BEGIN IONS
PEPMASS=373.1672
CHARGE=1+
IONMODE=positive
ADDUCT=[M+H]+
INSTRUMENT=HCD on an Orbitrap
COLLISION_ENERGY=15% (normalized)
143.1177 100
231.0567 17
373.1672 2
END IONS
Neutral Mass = 372.1598
Formula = C19H21FN4O3
Smiles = O=C(Nc1ccc(Oc2ccc(F)cc2)nc1)N1CCN2CCOCC2C1
Name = N-[6-(4-fluorophenoxy)pyridin-3-yl]-octahydropyrazino[2,1-c][1,4]oxazine-8-carboxamide
